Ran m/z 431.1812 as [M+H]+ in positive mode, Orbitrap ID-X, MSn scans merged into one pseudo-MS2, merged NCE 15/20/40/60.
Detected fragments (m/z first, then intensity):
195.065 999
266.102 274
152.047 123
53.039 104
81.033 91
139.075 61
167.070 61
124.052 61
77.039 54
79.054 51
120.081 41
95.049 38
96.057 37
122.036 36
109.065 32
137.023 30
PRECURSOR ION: C22H27N2O7+
FORMULA: C22H26N2O7
SMILES: COc1cc(C(=O)NCCC(=O)NC(Cc2ccccc2)C(=O)O)cc(OC)c1OC
